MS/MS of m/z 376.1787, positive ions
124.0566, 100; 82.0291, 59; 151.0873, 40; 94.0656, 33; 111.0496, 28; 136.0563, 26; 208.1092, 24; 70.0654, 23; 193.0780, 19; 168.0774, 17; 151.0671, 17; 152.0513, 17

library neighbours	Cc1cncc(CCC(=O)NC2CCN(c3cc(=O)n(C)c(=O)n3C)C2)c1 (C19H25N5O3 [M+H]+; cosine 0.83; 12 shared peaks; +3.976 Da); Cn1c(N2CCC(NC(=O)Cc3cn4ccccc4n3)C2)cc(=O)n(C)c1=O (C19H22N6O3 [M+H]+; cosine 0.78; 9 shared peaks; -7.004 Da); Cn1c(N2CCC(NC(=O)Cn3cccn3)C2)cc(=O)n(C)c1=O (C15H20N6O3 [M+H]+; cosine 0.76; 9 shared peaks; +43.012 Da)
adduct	[M+H]+
neutral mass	375.1707
candidate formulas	C10H24ClF2N9O2 (+1.2 ppm), C18H22FN5O3 (+2.0 ppm), C15H29ClF3N3S (-2.3 ppm); 70 CHNOPSFCl formulas within 10 ppm
formula	C18H22FN5O3
fragments	124.0566 C7H7FN+; 94.0656 C6H8N+; 82.0291 C4H4NO+
smiles	Cn1c(N2CCC(NC(=O)CCc3cncc(F)c3)C2)cc(=O)n(C)c1=O
instrument	Bruker timsTOF Pro 2
collision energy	60 eV
ccs	182.2
